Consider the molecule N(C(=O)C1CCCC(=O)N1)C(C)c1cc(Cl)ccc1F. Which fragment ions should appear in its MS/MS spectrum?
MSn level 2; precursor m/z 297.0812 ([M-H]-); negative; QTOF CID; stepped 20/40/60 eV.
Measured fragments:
tall, above 30% of base peak	153.011,179.015,180.022 [C9H7ClNO-],250.065 [C13H13ClNO2-]
medium, 5-30%	96.046 [C5H6NO-],123.056 [C6H7N2O-],128.992 [C6H3ClF-],144.045 [C9H6NO-],277.075 [C14H14ClN2O2-],297.082 [C14H15ClFN2O2-]
short, below 5%	167.083 [C8H11N2O2-],176.027 [C10H7ClN-]
